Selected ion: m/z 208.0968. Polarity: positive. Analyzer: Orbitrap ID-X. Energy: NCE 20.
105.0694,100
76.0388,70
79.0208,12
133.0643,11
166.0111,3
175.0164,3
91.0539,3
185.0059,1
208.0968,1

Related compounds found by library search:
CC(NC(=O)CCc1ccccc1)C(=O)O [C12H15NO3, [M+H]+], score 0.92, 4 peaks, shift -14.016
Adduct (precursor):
[M+H]+
Formula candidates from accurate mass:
C11H13NO3 (-0.1 ppm), C9H15F2NS (+0.9 ppm), C6H14ClN5O (+4.0 ppm), C5H14N5O2P (+4.9 ppm)
What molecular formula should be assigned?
C11H13NO3
Q: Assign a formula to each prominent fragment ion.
133.0643 C9H9O+; 105.0694 C8H9+; 76.0388 C2H6NO2+
Which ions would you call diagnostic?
91.0539 = benzyl/tropylium
Predicted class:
Carboxylic acids and derivatives
SMILES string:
O=C(O)CNC(=O)CCc1ccccc1
What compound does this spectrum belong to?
Phenylpropionylglycine
